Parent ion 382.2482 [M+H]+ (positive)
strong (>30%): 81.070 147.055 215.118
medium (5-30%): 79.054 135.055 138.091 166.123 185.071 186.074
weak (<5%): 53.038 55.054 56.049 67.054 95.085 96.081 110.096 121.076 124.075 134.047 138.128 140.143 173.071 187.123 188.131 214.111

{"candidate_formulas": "C15H35N5O4S (-0.1 ppm), C18H32ClN7 (+0.4 ppm), C23H31N3O2 (-1.8 ppm); 17 CHNOPSFCl formulas within 5 ppm", "formula": "C23H31N3O2", "smiles": "CC1(C2CC2)CCN(C(=O)C(=O)Nc2ccc(N3CC4CCC3C4)cc2)CC1", "instrument": "Orbitrap ID-X", "collision_energy": "60% (normalized)"}
